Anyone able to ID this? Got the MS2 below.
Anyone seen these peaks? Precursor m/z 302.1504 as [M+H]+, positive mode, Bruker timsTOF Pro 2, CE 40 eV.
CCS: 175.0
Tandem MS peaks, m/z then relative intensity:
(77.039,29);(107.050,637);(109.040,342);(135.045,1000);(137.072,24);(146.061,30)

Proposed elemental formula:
C16H19N3O3
Which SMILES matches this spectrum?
CCn1nc(C)cc1C(=O)N(C)Cc1ccc(C(=O)O)cc1
